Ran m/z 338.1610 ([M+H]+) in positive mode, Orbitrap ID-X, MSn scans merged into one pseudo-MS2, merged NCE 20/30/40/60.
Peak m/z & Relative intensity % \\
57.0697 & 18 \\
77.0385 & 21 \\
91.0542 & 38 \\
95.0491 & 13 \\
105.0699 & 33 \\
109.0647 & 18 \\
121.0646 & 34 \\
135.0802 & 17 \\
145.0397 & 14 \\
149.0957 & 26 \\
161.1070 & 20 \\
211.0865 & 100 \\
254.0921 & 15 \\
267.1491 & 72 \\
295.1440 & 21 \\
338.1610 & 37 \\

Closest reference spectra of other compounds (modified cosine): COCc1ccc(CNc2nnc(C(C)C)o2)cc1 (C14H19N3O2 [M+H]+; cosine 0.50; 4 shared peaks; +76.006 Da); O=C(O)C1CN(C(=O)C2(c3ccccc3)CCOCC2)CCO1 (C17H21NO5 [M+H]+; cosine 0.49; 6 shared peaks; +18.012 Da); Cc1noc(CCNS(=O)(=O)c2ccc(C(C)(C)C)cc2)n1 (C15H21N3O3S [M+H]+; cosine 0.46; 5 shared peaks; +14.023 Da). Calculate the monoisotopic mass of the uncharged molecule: 337.1539. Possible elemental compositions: C14H24FNO7 (+0.1 ppm), C18H19N5O2 (-0.4 ppm), C10H23N7O4S (+1.5 ppm), C13H19F4N5O (+3.4 ppm), C17H23NO6 (+3.5 ppm); 18 CHNOPSFCl formulas within 5 ppm. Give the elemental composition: C18H19N5O2. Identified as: 4-[5-(4-tert-butylphenoxy)-1H-tetraazol-1-yl]benzamide. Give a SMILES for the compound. c1cc(-n2nnnc2Oc2ccc(C(C)(C)C)cc2)ccc1C(N)=O.
